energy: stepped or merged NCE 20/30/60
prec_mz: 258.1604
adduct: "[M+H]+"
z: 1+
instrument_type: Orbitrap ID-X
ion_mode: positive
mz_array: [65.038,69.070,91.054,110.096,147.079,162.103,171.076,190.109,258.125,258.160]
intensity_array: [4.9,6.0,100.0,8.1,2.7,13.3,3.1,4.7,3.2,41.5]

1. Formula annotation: C15H19N3O
2. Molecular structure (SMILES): c1cccc(CNc2nnc(CC3CCCC3)o2)c1
